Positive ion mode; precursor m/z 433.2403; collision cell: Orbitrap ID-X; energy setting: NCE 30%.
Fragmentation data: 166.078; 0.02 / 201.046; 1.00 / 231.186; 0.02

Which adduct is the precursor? [M+H]+
Formula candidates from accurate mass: C23H38F2OS2 (-0.4 ppm), C28H33ClN2 (-0.5 ppm), C25H36O4S (-0.9 ppm), C19H35F3O7 (-1.1 ppm), C16H38FN4O4PS (-1.2 ppm); 54 CHNOPSFCl formulas within 5 ppm
From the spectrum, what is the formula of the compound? C28H33ClN2
State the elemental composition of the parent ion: C28H34ClN2+
For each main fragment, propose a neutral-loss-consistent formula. 201.046 C13H10Cl+
What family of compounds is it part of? Benzenoids > Benzene and substituted derivatives > Diphenylmethanes
Q: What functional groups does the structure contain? tertiary amine, benzene ring, piperazine, aryl chloride
Identify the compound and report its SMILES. CC(C)(C)c1ccc(CN2CCN(C(c3ccccc3)c3ccc(Cl)cc3)CC2)cc1
What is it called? Buclizine
